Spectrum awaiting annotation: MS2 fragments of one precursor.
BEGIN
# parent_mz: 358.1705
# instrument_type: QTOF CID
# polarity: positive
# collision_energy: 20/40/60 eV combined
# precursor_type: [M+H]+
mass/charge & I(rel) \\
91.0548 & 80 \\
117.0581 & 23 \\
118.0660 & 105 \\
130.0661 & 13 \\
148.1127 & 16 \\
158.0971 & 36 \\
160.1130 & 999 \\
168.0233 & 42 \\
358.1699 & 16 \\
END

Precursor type [M+H]+; M(neutral) = 358.1705 - 1.0073 = 357.1632 Da.
Of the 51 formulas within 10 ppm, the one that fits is C18H23N5OS (+2.5 ppm, RDBE 10).
Annotated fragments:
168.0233 C6H6N3OS+, loss of C12H18N2
160.1130 C11H14N+, loss of C7H10N4OS
158.0971 C11H12N+, loss of C7H12N4OS
118.0660 C8H8N+, loss of C10H16N4OS
91.0548 C7H7+, loss of C11H17N5OS; benzyl/tropylium
Product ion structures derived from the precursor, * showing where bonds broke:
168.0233 *C(=O)Nc1nnc(C2CC2)s1
160.1130 *Cc1ccccc1N1CCCC1
158.0971 *Cc1ccccc1N1CCCC1
118.0660 *c1ccccc1CN(*)C
Output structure CN(Cc1ccccc1N1CCCC1)C(=O)Nc1nnc(C2CC2)s1, formula C18H23N5OS.
